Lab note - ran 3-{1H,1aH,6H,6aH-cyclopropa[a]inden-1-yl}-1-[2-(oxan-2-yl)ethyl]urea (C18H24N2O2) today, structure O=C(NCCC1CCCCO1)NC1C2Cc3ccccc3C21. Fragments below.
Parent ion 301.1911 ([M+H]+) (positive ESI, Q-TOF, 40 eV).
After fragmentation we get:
peaks = {
    67.0547: (27, "C5H7+"),
    70.0658: (26, "C4H8N+"),
    95.0861: (160, "C7H11+"),
    111.0810: (85, "C7H11O+"),
    113.0965: (37, "C7H13O+"),
    114.0554: (24, "C5H8NO2+"),
    127.0546: (56, "C10H7+"),
    128.0625: (174, "C10H8+"),
    129.0703: (1000, "C10H9+"),
    130.1232: (34, "C7H16NO+"),
    138.0919: (61, "C8H12NO+"),
    146.0967: (185, "C10H12N+")
}
